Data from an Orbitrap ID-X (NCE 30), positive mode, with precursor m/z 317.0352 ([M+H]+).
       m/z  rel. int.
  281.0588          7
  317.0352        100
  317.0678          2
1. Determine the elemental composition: C15H10Cl2N4
2. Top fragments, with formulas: 281.0588 C15H10ClN4+
3. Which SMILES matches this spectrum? Clc1cccc(Nc2nccc(-c3ccnc(Cl)c3)n2)c1
